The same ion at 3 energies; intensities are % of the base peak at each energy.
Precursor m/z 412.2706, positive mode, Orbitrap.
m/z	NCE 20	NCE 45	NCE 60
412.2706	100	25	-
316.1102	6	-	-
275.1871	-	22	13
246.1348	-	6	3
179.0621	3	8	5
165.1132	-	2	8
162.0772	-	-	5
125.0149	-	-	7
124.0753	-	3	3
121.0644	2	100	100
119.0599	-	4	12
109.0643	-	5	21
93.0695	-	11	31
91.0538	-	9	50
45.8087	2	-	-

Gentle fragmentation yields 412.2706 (C23H34N5O2+) as the main ion, while stronger fragmentation makes 121.0644 (C8H9O+) the main ion.
{"adduct": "[M+H]+", "fragments": "275.1871 C15H23N4O+; 121.0644 C8H9O+", "formula": "C23H33N5O2", "smiles": "c1c(NCCC)ncnc1N1CCC(CCC(=O)NCc2ccccc2OC)CC1", "name": "N-[(2-METHOXYPHENYL)METHYL]-3-{1-[6-(PROPYLAMINO)PYRIMIDIN-4-YL]PIPERIDIN-4-YL}PROPANAMIDE"}
